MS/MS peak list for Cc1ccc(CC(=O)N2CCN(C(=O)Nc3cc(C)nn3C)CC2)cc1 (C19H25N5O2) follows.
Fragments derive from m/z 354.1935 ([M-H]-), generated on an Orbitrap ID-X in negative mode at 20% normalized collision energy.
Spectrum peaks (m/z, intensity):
105.070 [78] 110.072 [27] 111.056 [79] 217.134 [777] 222.135 [999] 354.193 [894]
